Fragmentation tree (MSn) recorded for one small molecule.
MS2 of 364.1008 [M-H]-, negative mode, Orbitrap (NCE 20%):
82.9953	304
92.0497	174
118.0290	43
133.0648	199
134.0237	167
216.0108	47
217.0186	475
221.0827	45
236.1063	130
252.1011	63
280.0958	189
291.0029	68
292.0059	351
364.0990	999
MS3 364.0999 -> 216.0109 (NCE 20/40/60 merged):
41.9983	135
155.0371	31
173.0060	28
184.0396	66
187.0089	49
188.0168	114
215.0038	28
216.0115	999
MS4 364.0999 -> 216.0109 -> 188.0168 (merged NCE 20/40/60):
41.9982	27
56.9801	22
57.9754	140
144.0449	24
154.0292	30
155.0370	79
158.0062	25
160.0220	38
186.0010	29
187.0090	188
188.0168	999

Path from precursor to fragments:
C21H18NO3S- -(C10H12O)-> C11H6NO2S- -(CO)-> C10H6NOS-
{"formula": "C21H19NO3S", "smiles": "Cc1ccc(C(=O)COc2cccc(NC(=O)c3cccs3)c2)cc1C"}
